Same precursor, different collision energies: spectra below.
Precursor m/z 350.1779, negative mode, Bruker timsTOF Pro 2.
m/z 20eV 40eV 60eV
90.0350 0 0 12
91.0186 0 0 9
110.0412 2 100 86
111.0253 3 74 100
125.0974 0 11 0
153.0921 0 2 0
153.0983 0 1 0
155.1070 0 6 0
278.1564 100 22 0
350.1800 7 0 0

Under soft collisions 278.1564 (C16H21FNO2-) leads; under hard collisions 111.0253 (C6H4FO-) leads.
Adduct	[M-H]-
Fragments	278.1564 C16H21FNO2-, 125.0974 C8H13O-, 111.0253 C6H4FO-, 90.0350 C6H4N-
Formula	C19H26FNO4
Smiles	CC(Oc1cccc(F)c1)C(=O)NCC1CCC2(CCOCC2)C1O
